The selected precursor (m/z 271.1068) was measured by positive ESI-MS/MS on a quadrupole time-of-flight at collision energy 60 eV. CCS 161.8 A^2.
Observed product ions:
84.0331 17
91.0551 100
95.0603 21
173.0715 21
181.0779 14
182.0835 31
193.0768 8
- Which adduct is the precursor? [M+H-CH3OH]+
- Mass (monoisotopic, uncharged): 302.1267
- Calculated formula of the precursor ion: C15H15N2O3+
- What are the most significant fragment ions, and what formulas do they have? 193.0768 C13H9N2+; 181.0779 C12H9N2+; 95.0603 C5H7N2+; 91.0551 C7H7+
- Any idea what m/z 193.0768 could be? C13H9N2+
- Which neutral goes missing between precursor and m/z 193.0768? C2H6O3
- Characteristic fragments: 91.0551 = benzyl/tropylium
- Neutral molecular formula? C16H18N2O4
- Rings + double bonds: 9
- Which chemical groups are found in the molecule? ester; amide; methoxy; benzene ring
- Give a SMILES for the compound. COC(=O)c1[nH]c(C)cc1NC(=O)Cc1ccccc1OC
- Any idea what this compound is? methyl 3-[2-(2-methoxyphenyl)acetamido]-5-methyl-1H-pyrrole-2-carboxylate
